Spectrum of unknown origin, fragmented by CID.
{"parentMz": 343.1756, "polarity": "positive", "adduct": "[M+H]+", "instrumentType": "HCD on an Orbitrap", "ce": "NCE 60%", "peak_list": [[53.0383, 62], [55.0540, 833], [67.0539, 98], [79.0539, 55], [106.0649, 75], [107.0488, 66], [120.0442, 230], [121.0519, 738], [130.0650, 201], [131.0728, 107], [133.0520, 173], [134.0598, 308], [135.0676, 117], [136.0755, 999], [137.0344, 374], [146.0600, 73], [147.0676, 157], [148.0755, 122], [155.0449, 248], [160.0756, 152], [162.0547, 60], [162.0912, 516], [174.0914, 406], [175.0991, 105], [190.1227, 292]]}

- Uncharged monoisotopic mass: 342.1692
- What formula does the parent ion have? C18H23N4O3+
- Fragment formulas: 162.0912 C10H12NO+; 136.0755 C8H10NO+; 55.0540 C4H7+
- Assign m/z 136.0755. C8H10NO+
- what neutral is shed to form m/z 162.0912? C8H11N3O2
- Composition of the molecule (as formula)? C18H22N4O3
- Rings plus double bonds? 10
- Contained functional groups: amide, methoxy, aniline nitrogen, benzene ring, piperidine
- SMILES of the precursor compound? COc1ccccc1N1CCC(NC(=O)c2ccc(=O)n(C)n2)CC1
